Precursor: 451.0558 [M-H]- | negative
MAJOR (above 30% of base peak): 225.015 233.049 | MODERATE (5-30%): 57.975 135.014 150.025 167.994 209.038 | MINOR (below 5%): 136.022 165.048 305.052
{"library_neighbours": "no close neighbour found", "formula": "C18H20N4O4S3", "fragments": "225.015 C9H9N2OS2-, 209.038 C9H9N2O2S-, 57.975 CNS-", "smiles": "CCOC(=O)Cc1csc(NC(=O)CSc2nc3sc(C)c(C)c3c(=O)n2C)n1", "instrument": "Orbitrap ID-X", "collision_energy": "NCE 60%"}
